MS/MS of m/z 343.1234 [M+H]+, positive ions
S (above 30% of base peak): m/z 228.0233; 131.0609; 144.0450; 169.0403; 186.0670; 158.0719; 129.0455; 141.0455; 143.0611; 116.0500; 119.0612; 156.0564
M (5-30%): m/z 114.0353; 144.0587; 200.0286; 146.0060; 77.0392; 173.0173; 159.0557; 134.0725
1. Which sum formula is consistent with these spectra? C17H18N4O2S
2. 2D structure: O=c1[nH]c(SCC2CCOCC2)nc2c1cnn2-c1ccccc1
3. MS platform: Bruker timsTOF Pro 2
4. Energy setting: 60 eV
5. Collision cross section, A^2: 182.9
